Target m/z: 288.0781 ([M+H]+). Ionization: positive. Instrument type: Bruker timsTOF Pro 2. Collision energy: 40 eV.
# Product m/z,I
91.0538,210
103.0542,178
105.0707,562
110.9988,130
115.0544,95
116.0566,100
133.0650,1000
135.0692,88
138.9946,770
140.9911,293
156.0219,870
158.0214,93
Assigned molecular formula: C16H14ClNO2
Report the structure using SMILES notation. O=C(NC1c2ccccc2CC1O)c1ccccc1Cl
Common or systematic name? 2-chloro-N-(2-hydroxy-2,3-dihydro-1H-inden-1-yl)benzamide
